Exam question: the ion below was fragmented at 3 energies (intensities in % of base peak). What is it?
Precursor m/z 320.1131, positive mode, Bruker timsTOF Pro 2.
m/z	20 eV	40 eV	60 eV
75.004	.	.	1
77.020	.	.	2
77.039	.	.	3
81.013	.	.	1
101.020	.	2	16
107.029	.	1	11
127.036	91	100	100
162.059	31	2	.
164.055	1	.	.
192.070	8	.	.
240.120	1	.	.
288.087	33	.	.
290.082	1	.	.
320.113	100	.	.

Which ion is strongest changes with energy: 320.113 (C14H20F2NO3S+) at the low end, 127.036 (C7H5F2+) at the high end.
Adduct	[M+H]+
Fragments	288.087 C13H16F2NO2S+; 162.059 C6H12NO2S+; 127.036 C7H5F2+; 107.029 C7H4F+
Formula	C14H19F2NO3S
Smiles	C1C(N(CCOC)Cc2cccc(F)c2F)CCS1(=O)=O
